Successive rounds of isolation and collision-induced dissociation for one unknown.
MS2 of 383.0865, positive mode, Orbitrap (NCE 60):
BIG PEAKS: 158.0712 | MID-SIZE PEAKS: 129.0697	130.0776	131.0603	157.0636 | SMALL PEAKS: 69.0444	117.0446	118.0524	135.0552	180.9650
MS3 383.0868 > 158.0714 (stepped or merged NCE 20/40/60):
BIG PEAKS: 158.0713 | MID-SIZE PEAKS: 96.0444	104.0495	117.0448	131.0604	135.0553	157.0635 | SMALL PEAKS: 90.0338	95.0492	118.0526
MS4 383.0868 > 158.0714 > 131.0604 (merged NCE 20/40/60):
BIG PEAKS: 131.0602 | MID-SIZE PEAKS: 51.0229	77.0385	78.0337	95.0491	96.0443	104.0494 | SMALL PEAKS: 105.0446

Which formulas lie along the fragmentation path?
C19H20BrN4+ -(C10H12BrN)-> C9H8N3+ -(CHN)-> C8H7N2+
Adduct	[M+H]+
Formula	C19H19BrN4
Smiles	Brc1cccc(C2(CNC(c3cccnc3)c3ncc[nH]3)CC2)c1
Name	{[1-(3-bromophenyl)cyclopropyl]methyl}[(1H-imidazol-2-yl)(pyridin-3-yl)methyl]amine
